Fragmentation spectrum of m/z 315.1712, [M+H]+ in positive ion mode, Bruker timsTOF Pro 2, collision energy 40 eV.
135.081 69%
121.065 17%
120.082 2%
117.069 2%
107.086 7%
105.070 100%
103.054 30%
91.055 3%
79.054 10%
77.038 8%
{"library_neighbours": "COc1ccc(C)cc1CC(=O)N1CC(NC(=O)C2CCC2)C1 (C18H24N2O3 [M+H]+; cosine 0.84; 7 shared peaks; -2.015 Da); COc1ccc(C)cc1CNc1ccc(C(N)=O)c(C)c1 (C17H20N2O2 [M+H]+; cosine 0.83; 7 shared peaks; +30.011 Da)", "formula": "C18H22N2O3", "fragments": "135.081 C9H11O+, 105.070 C8H9+, 103.054 C8H7+", "smiles": "COc1cc(C)ccc1CNC(=O)NC(CO)c1ccccc1"}
